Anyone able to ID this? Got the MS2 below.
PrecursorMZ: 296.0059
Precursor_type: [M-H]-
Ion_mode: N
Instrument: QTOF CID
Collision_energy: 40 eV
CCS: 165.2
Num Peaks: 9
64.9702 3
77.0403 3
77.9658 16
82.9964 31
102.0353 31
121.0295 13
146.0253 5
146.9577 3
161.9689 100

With [M-H]- as the ion type, we get M = 296.0059 + 1.0073 = 297.0132.
Accurate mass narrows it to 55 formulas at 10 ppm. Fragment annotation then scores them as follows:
C12H11NO4S2 +0.8 ppm, 100%
C11H9FN3O2PS -1.8 ppm, 100%
C7H12ClN5O2S2 +3.6 ppm, 100%
C9H9F2NO6S +4.4 ppm, 100%
Parsimony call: C12H11NO4S2 (+0.8 ppm, RDBE 8) beats C7H12ClN5O2S2, which covers the fragments equally but needs more heteroatom kinds.
Which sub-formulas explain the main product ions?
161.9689 C4H4NO2S2-, loss of C8H6O2
121.0295 C7H5O2-, loss of C5H5NO2S2
102.0353 C7H4N-, loss of C5H6O4S2
82.9964 C4H3S-, loss of C8H7NO4S
77.9658 NO2S-, loss of C12H10O2S
77.0403 C6H5-, loss of C6H5NO4S2
Compound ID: 4-[(thiophene-2-sulfonamido)methyl]benzoic acid; molecular formula C12H11NO4S2; SMILES c1ccc(S(=O)(=O)NCc2ccc(C(=O)O)cc2)s1
